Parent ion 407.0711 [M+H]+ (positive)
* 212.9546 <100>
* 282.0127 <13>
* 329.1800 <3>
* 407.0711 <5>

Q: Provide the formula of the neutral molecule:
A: C17H19BrN4O3
Q: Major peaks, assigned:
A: 282.0127 C12H13BrNO2+; 212.9546 C8H6BrO2+
Q: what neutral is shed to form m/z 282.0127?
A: C5H7N3O
Q: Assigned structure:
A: COc1ccc(Br)c(C(=O)N2CCC(n3cc(NC(C)=O)cn3)C2)c1
Q: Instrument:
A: Orbitrap ID-X
Q: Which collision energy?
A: NCE 30%
